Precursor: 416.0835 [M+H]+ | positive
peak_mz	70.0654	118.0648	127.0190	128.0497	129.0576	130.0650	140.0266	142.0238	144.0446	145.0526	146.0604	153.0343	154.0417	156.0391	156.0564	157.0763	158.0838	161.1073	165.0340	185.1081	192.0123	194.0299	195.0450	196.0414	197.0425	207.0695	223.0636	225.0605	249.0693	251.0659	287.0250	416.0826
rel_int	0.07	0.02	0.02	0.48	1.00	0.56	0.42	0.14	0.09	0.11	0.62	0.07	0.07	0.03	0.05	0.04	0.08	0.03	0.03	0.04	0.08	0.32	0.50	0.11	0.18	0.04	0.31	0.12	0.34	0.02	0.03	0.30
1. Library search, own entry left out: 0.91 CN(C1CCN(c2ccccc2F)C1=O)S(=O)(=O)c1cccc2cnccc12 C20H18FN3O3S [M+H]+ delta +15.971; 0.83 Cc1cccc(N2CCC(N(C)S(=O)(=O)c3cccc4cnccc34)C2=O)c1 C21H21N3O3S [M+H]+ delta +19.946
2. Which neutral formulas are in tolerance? C20H18ClN3O3S (+1.2 ppm), C18H20ClFNO5P (+2.5 ppm), C18H17ClF3N3OS (+7.1 ppm); 234 CHNOPSFCl formulas within 10 ppm
3. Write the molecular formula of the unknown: C20H18ClN3O3S
4. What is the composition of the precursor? C20H19ClN3O3S+
5. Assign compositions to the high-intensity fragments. 249.0693 C12H13N2O2S+; 223.0636 C11H12ClN2O+; 146.0604 C9H8NO+; 144.0446 C9H6NO+; 140.0266 C7H7ClN+; 130.0650 C9H8N+; 129.0576 C9H7N+; 128.0497 C9H6N+
6. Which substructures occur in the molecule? lactam, sulfonamide, benzene ring, pyridine, aryl chloride
7. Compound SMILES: CN(C1CCN(c2ccccc2Cl)C1=O)S(=O)(=O)c1cccc2cnccc12
8. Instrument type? Bruker timsTOF Pro 2
9. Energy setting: 40 eV
10. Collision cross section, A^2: 192.4
